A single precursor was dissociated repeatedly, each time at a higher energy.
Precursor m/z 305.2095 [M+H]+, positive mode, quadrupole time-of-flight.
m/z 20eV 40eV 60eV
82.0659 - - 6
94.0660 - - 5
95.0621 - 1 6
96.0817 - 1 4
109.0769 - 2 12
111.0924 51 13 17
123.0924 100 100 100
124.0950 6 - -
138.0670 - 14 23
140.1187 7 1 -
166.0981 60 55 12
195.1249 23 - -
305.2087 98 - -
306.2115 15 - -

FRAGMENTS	195.1249 C9H15N4O+, 166.0981 C8H12N3O+, 138.0670 C6H8N3O+, 123.0924 C7H11N2+, 111.0924 C6H11N2+, 109.0769 C6H9N2+
FORMULA	C15H24N6O
SMILES	CCn1nc(C)c(NC(=O)NCc2c(C)nn(C)c2C)c1C
